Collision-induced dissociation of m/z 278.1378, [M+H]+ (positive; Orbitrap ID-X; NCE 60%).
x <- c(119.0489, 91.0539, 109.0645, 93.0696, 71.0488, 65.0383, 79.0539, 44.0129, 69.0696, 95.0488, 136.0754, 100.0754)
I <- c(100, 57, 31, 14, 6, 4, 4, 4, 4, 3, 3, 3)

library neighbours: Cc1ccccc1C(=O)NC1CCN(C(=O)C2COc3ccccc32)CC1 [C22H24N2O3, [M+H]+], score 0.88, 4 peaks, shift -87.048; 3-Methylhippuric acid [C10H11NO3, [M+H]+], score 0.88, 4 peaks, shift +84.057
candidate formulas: C16H20FNS (+1.7 ppm), C6H18F3N7S (+3.2 ppm), C15H19NO4 (-3.2 ppm); 8 CHNOPSFCl formulas within 5 ppm
formula: C15H19NO4
smiles: Cc1ccc(C(=O)NC2(CC(=O)O)CCOCC2)cc1
